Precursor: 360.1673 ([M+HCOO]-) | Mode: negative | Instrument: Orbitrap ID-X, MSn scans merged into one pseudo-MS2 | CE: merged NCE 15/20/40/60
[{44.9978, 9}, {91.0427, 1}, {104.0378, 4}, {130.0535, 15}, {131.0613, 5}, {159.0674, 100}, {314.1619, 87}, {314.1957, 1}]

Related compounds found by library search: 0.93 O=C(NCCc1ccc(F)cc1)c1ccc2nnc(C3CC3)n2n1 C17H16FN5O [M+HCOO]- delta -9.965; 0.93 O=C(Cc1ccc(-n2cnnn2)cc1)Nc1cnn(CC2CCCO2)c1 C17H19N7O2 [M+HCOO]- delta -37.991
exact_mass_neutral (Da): 315.1695
Anyone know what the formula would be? C16H21N5O2
Candidate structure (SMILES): COCCC1(CNC(=O)Nc2cccc(-n3ccnn3)c2)CC1
